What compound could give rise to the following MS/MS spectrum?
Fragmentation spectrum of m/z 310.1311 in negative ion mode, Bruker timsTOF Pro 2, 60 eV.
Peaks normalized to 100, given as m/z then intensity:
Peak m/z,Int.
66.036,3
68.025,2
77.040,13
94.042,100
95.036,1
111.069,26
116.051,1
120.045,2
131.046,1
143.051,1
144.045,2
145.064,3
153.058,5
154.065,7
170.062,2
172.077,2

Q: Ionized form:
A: [M-H]-
Q: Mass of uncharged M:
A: 311.1382
Q: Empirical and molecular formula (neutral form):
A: C16H17N5O2
Q: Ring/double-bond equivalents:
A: 11
Q: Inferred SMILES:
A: c1nc(CCC(=O)NC(C)c2nc[nH]n2)oc1-c1ccccc1
